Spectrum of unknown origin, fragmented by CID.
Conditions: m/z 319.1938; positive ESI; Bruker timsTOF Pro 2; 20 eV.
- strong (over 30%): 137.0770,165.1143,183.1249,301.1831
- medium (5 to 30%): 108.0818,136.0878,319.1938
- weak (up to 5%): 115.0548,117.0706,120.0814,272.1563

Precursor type [M+H]+; M(neutral) = 319.1938 - 1.0073 = 318.1865 Da.
Taking C17H23FN4O from the 18 candidates at 10 ppm (+2.9 ppm error, RDBE 8).
Fragment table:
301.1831 C17H22FN4+, loss of water (H2O)
183.1249 C8H15N4O+, loss of C9H9F
137.0770 C9H10F+, loss of C8H14N4O
Result: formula C17H23FN4O, SMILES Cc1cc(F)ccc1C(C)n1cc(CC2(O)CCNCC2)nn1
